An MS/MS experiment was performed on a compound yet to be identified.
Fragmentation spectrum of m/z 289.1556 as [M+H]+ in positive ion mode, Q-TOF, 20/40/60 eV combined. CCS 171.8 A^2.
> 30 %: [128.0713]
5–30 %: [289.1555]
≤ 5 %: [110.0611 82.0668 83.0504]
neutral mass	288.1474
precursor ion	C16H21N2O3+
fragments	128.0713 C6H10NO2+, 110.0611 C6H8NO+
formula	C16H20N2O3
groups	carboxylic acid; amide; tertiary amine; benzene ring; pyrrolidine
smiles	CC1Cc2ccccc2N1C(=O)CN1CCC(C(=O)O)C1
